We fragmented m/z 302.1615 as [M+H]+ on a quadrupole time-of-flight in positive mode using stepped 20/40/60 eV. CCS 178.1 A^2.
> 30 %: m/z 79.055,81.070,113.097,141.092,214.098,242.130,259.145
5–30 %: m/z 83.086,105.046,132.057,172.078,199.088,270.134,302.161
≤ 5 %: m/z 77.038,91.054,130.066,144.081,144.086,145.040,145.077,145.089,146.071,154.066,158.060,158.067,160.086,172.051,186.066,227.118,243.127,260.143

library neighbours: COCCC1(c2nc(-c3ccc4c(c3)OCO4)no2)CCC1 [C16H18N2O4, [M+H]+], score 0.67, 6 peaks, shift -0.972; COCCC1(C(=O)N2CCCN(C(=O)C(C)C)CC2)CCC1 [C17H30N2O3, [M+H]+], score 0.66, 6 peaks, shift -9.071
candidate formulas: C7H21ClFN9O (+0.2 ppm), C15H19N5O2 (+1.2 ppm), C15H27NOS2 (+2.7 ppm), C8H24N5O5P (+9.0 ppm); 22 CHNOPSFCl formulas within 10 ppm
formula: C15H19N5O2
smiles: COCCC1(C(=O)Nc2ccc(-c3nnn[nH]3)cc2)CCC1
